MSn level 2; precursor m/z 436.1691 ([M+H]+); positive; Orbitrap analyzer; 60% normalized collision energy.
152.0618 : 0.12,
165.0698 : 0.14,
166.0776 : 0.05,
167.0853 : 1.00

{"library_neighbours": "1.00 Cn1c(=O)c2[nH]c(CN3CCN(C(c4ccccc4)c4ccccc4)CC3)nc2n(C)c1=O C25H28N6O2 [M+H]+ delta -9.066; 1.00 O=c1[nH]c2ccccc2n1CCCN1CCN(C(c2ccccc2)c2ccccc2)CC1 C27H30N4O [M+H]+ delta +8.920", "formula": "C24H25N3O3S", "precursor_ion": "C24H26N3O3S+", "fragments": "167.0853 C13H11+, 166.0776 C13H10+, 165.0698 C13H9+", "smiles": "Cc1ccc(N2CCCS2(=O)=O)cc1NC(=O)NC(c1ccccc1)c1ccccc1"}
